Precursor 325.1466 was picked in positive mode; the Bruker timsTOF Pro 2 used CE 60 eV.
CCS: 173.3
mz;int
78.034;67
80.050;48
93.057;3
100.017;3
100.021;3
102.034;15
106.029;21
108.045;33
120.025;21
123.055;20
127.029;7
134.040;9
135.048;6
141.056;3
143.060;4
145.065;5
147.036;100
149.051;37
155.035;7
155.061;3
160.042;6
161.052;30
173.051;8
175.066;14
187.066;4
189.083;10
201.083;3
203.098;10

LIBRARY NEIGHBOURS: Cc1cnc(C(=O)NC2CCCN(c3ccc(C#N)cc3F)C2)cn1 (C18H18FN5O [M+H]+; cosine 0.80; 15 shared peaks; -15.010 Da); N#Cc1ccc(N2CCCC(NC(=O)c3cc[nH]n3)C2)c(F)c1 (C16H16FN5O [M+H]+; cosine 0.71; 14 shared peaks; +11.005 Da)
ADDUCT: [M+H]+
CANDIDATE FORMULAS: C17H24O4S (-0.6 ppm), C18H17FN4O (+2.1 ppm), C8H18F2N10S (-3.5 ppm), C17H22ClFN2O (-3.5 ppm), C11H22FN4O4P (+9.4 ppm); 44 CHNOPSFCl formulas within 10 ppm
FORMULA: C18H17FN4O
FRAGMENTS: 147.036 C8H4FN2+, 80.050 C5H6N+, 78.034 C5H4N+
SMILES: N#Cc1ccc(N2CCCC(NC(=O)c3cccnc3)C2)c(F)c1
NAME: N-[1-(4-cyano-2-fluorophenyl)piperidin-3-yl]pyridine-3-carboxamide
